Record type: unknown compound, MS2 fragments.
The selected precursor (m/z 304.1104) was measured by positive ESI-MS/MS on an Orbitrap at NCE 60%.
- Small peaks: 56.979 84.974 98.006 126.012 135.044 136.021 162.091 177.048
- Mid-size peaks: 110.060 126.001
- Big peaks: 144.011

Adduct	[M+H]+
Formula	C15H17N3O2S
Smiles	Cc1ccc(OC2CCN(C(=O)c3csc(C)n3)C2)nc1
